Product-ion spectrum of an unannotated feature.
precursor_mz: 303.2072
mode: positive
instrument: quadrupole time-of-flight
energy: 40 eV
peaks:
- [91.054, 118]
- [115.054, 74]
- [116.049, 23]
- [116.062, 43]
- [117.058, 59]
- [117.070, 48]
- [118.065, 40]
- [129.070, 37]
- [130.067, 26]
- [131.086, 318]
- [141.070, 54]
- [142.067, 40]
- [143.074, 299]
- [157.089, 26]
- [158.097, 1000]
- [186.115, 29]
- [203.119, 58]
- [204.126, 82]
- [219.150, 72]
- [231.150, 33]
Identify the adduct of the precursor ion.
[M+H]+
Formula, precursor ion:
C18H27N2O2+
Based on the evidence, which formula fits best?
C18H26N2O2
IHD?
7
Can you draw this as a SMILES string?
CC(C)(C#N)c1ccccc1CN(CCO)C1CCOCC1
